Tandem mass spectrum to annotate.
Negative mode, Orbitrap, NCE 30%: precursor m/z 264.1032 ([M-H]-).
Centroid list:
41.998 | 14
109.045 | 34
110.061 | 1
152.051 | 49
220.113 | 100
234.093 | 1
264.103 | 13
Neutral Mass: 265.1114
Diagnostic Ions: 41.998 = cyanate
Formula: C14H16FNO3
Groups: carboxylic acid, amide, benzene ring, pyrrolidine, aryl fluoride
Smiles: Cc1ccc(C(=O)N2CCC(C)(C(=O)O)C2)cc1F
